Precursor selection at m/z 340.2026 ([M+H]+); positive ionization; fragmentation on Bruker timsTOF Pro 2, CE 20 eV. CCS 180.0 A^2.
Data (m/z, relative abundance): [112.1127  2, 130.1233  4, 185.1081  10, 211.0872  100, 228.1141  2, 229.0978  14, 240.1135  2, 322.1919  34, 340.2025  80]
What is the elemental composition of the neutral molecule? C20H25N3O2. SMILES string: O=C(NCC1CCCCC1O)c1ccccc1NCc1cccnc1.
